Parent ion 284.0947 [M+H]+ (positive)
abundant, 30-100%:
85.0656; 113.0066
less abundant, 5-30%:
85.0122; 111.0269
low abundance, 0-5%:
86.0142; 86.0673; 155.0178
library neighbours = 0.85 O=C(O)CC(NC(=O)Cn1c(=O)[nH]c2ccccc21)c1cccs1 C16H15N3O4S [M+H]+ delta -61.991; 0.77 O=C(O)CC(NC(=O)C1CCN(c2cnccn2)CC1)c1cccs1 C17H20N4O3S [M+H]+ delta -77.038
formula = C13H17NO4S
groups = carboxylic acid, amide, thiophene
name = 3-[(oxan-2-yl)formamido]-3-(thiophen-2-yl)propanoic acid
smiles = O=C(O)CC(NC(=O)C1CCCCO1)c1cccs1
instrument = Bruker timsTOF Pro 2
collision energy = 40 eV
ccs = 162.0
